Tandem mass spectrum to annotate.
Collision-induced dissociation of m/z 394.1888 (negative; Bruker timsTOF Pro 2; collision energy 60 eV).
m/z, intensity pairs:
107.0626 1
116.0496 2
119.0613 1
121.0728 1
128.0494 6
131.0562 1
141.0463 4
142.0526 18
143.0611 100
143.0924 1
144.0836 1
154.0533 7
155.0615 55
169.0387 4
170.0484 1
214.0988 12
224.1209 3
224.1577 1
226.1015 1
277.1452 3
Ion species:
[M+HCOO]-
Molecular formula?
C20H23N5O
Structure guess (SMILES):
CCNC(=O)c1cc(NCc2c3c(nn2C)CCC3)nc2ccccc12
